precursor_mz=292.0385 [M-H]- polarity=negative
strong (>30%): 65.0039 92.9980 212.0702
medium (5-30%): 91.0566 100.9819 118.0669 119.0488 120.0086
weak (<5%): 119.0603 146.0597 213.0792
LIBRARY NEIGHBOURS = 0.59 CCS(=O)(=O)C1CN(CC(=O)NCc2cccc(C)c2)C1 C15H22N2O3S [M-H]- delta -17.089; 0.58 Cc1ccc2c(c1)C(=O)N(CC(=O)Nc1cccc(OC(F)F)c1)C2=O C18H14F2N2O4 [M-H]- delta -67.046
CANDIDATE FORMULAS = C14H12ClNO4 (+1.0 ppm), C7H18Cl2N3O3P (-1.7 ppm), C10H10F3N3O2S (+4.1 ppm), C7H8F5N3O4 (+7.8 ppm); 58 CHNOPSFCl formulas within 10 ppm
FORMULA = C14H12ClNO4
SMILES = c1(C(=O)NC(Cc2ccccc2)C(=O)O)ccc(Cl)o1
INSTRUMENT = Bruker timsTOF Pro 2
COLLISION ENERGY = 40 eV
CCS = 167.1
